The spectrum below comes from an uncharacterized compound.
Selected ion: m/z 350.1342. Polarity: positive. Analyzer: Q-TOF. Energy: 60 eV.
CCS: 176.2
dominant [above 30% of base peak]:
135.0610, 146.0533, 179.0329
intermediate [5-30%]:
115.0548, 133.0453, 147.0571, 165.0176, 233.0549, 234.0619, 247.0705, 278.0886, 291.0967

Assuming [M+H]+, what neutral mass results? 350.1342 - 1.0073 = 349.1269 Da.
Tolerance 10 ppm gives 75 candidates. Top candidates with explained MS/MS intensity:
C10H20N7O5P +1.6 ppm, 96%
C17H20FN3O2S +2.6 ppm, 100%
C15H22F2NO4P +4.2 ppm, 100%
C17H15N7O2 -5.2 ppm, 96%
C14H18F3N3O4 +5.7 ppm, 96%
Coverage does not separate C17H20FN3O2S from C15H22F2NO4P; the formula is C17H20FN3O2S (+2.6 ppm, RDBE 9).
Subformula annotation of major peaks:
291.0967 C15H16FN2OS+, loss of C2H5NO
278.0886 C14H15FN2OS+, loss of C3H6NO
247.0705 C13H12FN2S+, loss of C4H9NO2
234.0619 C12H11FN2S+, loss of C5H10NO2
233.0549 C12H10FN2S+, loss of C5H11NO2
Fragment-to-structure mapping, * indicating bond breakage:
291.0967 *CCc1ccc(-c2csc(N3CCOCC3)n2)cc1F
278.0886 *Cc1ccc(-c2csc(N3CCOCC3)n2)cc1F
Pretty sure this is CC(=O)NCCc1ccc(-c2csc(N3CCOCC3)n2)cc1F - formula checks out as C17H20FN3O2S.
